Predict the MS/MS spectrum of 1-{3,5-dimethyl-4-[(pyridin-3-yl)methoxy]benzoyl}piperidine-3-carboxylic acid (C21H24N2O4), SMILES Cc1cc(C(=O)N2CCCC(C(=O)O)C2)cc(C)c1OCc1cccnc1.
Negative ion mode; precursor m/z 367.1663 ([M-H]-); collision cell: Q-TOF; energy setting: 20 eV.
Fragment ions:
#mz,I [%]
177.077,10
190.086,4
230.120,4
231.125,83
275.118,18
277.161,2
321.147,37
322.144,5
323.181,12
367.167,100
Collision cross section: 195.7
